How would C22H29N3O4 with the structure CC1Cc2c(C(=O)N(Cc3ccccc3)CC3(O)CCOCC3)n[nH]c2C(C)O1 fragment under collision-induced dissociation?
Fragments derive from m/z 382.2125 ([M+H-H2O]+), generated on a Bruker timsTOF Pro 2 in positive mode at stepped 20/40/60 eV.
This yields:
91.054(100%) [C7H7+] | 135.056(31%) [C7H7N2O+] | 143.085(5%) | 169.101(3%) | 177.066(4%) [C9H9N2O2+] | 179.082(65%) [C9H11N2O2+] | 187.112(8%) [C13H15O+] | 196.108(12%) [C9H14N3O2+] | 204.139(15%) [C13H18NO+] | 272.140(3%) [C15H18N3O2+] | 286.155(8%) [C16H20N3O2+] | 382.212(92%) [C22H28N3O3+]
